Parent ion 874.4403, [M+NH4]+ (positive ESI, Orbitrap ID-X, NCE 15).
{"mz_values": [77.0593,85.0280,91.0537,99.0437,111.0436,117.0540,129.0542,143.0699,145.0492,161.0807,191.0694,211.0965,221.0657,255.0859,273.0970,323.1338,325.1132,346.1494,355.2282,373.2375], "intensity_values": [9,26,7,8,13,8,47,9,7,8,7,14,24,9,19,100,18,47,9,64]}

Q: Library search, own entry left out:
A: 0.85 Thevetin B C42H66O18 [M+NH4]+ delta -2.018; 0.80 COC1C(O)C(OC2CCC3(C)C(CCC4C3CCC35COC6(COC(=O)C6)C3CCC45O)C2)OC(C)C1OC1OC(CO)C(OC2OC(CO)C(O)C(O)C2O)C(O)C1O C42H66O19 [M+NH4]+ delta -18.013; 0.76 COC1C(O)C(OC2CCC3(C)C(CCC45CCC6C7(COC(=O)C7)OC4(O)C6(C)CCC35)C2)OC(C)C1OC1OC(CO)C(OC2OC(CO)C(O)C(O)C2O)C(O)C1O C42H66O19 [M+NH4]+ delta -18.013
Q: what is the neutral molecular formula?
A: C42H64O18
Q: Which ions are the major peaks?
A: 373.2375 C23H33O4+, 323.1338 C13H23O9+, 129.0542 C6H9O3+
Q: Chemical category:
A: Organooxygen compounds / Carbohydrates and carbohydrate conjugates
Q: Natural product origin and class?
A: Terpenoids > Steroids > Cardenolides
Q: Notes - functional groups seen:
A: lactone, alcohol, methoxy, glycoside
Q: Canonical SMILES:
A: C=C1C(C2=CC(=O)OC2)CCC2(O)C1CC1C2CCC2CC(OC3OC(C)C(OC4OC(COC5OC(CO)C(O)C(O)C5O)C(O)C(O)C4O)C(OC)C3O)CCC21C
Q: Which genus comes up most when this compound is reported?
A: Thevetia
